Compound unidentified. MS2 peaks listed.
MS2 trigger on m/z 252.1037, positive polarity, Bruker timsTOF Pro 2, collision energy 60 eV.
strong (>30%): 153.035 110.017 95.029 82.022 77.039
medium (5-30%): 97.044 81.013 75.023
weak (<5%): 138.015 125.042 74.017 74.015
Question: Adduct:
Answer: [M+H-H2O]+
Question: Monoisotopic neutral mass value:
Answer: 269.1063
Question: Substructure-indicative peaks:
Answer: 77.039 = phenyl
Question: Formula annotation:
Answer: C13H16FNO4
Question: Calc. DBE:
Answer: 6
Question: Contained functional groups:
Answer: carboxylic acid, amide, methoxy, benzene ring, aryl fluoride
Question: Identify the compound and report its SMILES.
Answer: C(C)(C(=O)O)C(C)NC(=O)c1ccc(OC)cc1F
